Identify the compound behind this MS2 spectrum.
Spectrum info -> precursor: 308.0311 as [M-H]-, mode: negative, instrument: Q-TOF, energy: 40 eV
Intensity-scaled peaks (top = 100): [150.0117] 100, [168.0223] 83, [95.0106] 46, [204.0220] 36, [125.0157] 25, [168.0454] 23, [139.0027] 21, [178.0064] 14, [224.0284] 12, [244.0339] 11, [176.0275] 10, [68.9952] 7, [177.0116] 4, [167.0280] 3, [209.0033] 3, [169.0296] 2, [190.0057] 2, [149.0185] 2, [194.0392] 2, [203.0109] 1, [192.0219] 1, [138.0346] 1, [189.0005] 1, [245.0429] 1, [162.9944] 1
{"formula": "C12H11ClF3NO3", "name": "3-[(4-chloro-2-methylphenyl)formamido]-4,4,4-trifluorobutanoic acid", "smiles": "Cc1cc(Cl)ccc1C(=O)NC(CC(=O)O)C(F)(F)F"}
